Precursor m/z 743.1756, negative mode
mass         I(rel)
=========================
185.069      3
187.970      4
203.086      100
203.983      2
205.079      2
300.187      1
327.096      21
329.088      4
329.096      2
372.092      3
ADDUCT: [2M-H]-
FORMULA: C16H21ClN2O4S
FRAGMENTS: 203.086 C8H15N2O2S-
SMILES: C=CCN1CCC(NS(=O)(=O)c2cc(Cl)cc(C(=O)O)c2C)CC1
INSTRUMENT: Bruker timsTOF Pro 2
COLLISION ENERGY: 60 eV
CCS: 256.0
